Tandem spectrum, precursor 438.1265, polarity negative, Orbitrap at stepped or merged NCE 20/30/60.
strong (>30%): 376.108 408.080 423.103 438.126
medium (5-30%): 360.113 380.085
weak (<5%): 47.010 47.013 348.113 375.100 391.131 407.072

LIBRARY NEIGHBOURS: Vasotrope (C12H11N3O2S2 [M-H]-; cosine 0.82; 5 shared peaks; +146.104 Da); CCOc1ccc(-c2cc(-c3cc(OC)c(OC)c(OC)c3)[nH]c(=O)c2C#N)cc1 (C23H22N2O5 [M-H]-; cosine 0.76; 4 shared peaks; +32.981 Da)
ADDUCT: [M-H]-
FORMULA: C26H21N3O2S
FRAGMENTS: 423.103 C25H17N3O2S-, 408.080 C24H14N3O2S-, 380.085 C23H14N3OS-, 360.113 C24H14N3O-
RDBE: 18
SMILES: COc1ccc2cc(-c3nc(-c4ccc([S+](C)[O-])cc4)[nH]c3-c3ccncc3)ccc2c1
